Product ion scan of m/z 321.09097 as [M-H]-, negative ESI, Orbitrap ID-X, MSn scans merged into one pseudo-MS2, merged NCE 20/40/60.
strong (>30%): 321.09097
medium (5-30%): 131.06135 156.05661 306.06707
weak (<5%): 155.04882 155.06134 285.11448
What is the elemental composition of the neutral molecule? C18H15ClN4
Formula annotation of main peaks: 306.06707 C17H11ClN4-, 155.06134 C10H7N2-, 131.06135 C8H7N2-
Neutral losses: CH3 (a methyl radical) to 306.06707
SMILES: N1c2cc(Cl)c(C)cc2N(C)c2nnc(-c3ccccc3)cc21
